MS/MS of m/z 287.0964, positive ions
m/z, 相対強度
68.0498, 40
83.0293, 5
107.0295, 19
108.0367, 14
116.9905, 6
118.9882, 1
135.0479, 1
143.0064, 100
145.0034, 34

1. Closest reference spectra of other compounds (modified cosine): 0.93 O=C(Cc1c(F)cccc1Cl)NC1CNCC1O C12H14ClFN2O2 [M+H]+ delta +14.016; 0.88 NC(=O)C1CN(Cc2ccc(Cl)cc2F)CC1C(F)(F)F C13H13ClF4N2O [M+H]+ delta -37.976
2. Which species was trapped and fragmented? [M+H]+
3. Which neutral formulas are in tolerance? C10H17ClF2N2O3 (-1.6 ppm), C13H16ClFN2O2 (+2.4 ppm), C16H15ClN2O (+6.4 ppm), C7H19N4O4PS (+9.3 ppm); 38 CHNOPSFCl formulas within 10 ppm
4. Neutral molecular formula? C13H16ClFN2O2
5. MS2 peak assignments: 143.0064 C7H5ClF+, 107.0295 C7H4F+, 68.0498 C4H6N+
6. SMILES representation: COC1CNCC1NC(=O)Cc1ccc(F)cc1Cl
7. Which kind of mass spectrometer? Bruker timsTOF Pro 2
8. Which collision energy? 60 eV
9. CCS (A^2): 163.8
